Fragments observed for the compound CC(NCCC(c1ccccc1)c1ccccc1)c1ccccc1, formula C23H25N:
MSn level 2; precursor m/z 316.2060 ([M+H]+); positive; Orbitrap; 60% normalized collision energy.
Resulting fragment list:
dominant (30-100%): 105.070
intermediate (5-30%): 79.054 91.054 103.054 167.085
minor (0-5%): 77.038 117.070
